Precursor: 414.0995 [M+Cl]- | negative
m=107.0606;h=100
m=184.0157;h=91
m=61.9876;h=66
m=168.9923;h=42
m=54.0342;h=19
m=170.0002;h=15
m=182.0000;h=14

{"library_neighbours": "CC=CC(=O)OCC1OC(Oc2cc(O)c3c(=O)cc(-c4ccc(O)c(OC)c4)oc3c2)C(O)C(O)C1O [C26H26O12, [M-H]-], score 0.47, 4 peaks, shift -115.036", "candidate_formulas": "C15H25NO8S (0.0 ppm), C18H22ClN3O4 (+0.6 ppm), C16H18F5N3O2 (-4.8 ppm); 53 CHNOPSFCl formulas within 5 ppm", "formula": "C18H22ClN3O4", "groups": "amide; methoxy; benzene ring; pyrazole; aryl chloride", "smiles": "c1c(CNC(=O)c2n[nH]c3c2CC(C)OC3C)cc(OC)c(OC)c1Cl", "instrument": "Orbitrap ID-X", "collision_energy": "NCE 60%"}
